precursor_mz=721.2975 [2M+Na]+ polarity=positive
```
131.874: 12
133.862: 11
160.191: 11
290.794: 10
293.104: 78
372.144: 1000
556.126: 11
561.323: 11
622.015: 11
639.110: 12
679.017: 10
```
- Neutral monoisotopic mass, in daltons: 349.1539
- Identify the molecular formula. C19H19N5O2
- Please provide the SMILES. Cc1nc2cc(C(=O)Nc3cc(C(=O)NC4CC4)ccc3C)cnc2[nH]1
- Which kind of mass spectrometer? Bruker timsTOF Pro 2
- CE: 40 eV
- Collision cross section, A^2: 208.7
